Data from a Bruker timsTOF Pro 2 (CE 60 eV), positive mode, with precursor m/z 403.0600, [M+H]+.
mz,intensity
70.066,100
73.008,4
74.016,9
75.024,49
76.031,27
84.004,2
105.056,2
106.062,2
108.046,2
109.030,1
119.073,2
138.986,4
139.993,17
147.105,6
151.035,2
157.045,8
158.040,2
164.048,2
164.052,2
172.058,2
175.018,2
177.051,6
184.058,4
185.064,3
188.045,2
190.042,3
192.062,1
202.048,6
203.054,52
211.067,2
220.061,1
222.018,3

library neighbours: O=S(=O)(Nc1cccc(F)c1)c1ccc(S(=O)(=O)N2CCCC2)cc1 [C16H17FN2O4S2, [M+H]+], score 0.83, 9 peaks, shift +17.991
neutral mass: 402.0520
formula: C16H16F2N2O4S2
smiles: O=S(=O)(Nc1cc(F)cc(F)c1)c1ccc(S(=O)(=O)N2CCCC2)cc1
